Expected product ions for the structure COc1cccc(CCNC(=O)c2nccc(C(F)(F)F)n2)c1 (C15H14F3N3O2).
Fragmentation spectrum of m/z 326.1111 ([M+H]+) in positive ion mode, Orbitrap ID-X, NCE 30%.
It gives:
# mz;intensity;label
326.1102;4;C15H15F3N3O2+
308.1010;7;C15H13F3N3O+
192.0380;16;C6H5F3N3O+
135.0804;100;C9H11O+
105.0698;7;C8H9+
